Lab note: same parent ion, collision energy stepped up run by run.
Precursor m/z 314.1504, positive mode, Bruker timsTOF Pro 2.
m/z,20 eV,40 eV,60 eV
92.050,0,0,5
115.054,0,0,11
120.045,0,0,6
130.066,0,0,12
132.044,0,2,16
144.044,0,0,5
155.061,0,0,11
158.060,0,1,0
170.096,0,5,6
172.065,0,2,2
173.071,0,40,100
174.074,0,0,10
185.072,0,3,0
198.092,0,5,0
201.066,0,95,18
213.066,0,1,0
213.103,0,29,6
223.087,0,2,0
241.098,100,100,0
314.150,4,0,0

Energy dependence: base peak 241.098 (C14H13N2O2+) at low CE -> 173.071 (C10H9N2O+) at high CE.
{"adduct": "[M+H]+", "fragments": "241.098 C14H13N2O2+; 213.103 C13H13N2O+; 201.066 C11H9N2O2+; 173.071 C10H9N2O+; 155.061 C10H7N2+", "formula": "C17H19N3O3", "smiles": "O=C(CCc1nc2ccccc2c(=O)n1C1CC1)N1CC(O)C1"}
